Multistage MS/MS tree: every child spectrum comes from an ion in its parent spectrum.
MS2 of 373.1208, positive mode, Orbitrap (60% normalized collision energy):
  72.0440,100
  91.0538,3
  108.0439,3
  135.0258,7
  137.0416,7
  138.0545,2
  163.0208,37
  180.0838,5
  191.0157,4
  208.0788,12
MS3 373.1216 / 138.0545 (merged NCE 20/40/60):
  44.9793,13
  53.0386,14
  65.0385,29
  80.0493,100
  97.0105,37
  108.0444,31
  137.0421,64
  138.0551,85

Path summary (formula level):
C19H21N2O4S+, minus C12H13NO2S gives C7H8NO2+
adduct	[M+H]+
formula	C19H20N2O4S
smiles	CN(C)C(=O)c1cc2c(s1)CCC(C(=O)Nc1ccc3c(c1)OCO3)C2
name	N5-(2H-1,3-BENZODIOXOL-5-YL)-N2,N2-DIMETHYL-4,5,6,7-TETRAHYDRO-1-BENZOTHIOPHENE-2,5-DICARBOXAMIDE
